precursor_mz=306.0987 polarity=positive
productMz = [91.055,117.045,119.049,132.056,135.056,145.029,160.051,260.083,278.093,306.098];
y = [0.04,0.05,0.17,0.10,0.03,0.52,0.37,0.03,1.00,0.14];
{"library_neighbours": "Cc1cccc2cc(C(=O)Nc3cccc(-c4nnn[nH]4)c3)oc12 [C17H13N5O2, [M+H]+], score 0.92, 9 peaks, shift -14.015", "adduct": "[M+H]+", "formula": "C16H11N5O2", "smiles": "O=C(Nc1cccc(-c2nn[nH]n2)c1)c1cc2ccccc2o1", "instrument": "Bruker timsTOF Pro 2", "collision_energy": "20 eV", "ccs": "174.6"}
